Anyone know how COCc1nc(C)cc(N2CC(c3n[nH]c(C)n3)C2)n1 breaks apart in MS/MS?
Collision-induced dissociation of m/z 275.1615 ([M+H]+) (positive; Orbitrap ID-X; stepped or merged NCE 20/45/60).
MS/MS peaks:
[66.034, 10]
[68.037, 6]
[80.049, 6]
[81.045, 5] = C4H5N2+
[93.045, 43] = C5H5N2+
[107.060, 9] = C6H7N2+
[109.063, 7] = C5H7N3+
[110.071, 10] = C5H8N3+
[122.071, 2] = C6H8N3+
[134.071, 3] = C7H8N3+
[135.079, 3] = C7H9N3+
[137.082, 4] = C6H9N4+
[152.082, 11] = C7H10N3O+
[160.087, 4] = C9H10N3+
[166.098, 43] = C8H12N3O+
[202.109, 3]
[275.162, 100] = C13H19N6O+
